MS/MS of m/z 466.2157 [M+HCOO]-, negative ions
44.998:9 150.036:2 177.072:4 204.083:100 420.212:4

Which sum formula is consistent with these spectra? C22H29F2N3O3. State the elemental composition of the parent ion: C23H30F2N3O5-. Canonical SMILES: O=C1CC(NC(=O)C2(c3ccc(F)cc3F)CCCC2)CN1CCN1CCOCC1. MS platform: Orbitrap ID-X. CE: stepped or merged NCE 15/20/60.
